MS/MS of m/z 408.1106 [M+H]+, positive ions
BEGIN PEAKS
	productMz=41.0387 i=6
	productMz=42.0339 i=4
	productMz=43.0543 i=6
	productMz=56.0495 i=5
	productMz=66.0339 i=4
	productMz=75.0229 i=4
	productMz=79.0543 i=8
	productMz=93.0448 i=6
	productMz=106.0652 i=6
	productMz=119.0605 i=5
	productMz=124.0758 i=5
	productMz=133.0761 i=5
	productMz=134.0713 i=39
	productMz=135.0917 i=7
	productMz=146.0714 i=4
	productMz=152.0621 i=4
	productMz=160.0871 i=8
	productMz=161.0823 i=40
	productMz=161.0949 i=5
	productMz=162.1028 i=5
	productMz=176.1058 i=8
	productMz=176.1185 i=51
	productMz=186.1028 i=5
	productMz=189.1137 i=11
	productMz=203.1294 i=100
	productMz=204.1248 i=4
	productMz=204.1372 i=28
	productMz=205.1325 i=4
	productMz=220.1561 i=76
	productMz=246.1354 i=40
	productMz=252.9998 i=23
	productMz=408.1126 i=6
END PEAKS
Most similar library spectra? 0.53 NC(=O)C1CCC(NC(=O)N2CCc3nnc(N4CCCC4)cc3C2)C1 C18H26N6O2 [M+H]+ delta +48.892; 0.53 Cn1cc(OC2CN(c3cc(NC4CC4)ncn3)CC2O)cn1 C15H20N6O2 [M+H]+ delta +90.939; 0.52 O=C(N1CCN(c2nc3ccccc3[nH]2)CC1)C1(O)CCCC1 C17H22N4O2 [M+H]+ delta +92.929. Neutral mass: 407.1028. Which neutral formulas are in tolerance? C17H19Cl2N7O (+1.3 ppm), C10H20F6N3O5P (-2.8 ppm), C19H19ClFN3O4 (-3.7 ppm); 90 CHNOPSFCl formulas within 5 ppm. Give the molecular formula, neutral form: C17H19Cl2N7O. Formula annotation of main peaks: 246.1354 C12H16N5O+, 220.1561 C11H18N5+, 203.1294 C11H15N4+, 176.1185 C10H14N3+, 161.0823 C8H9N4+. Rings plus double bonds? 11. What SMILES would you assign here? C(=O)(NNc1cc(C(C)C)c2c(C)nn(C)c2n1)Nc1cc(Cl)nc(Cl)c1. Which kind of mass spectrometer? Orbitrap ID-X, MSn scans merged into one pseudo-MS2. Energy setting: NCE 20/30/40/60 merged.
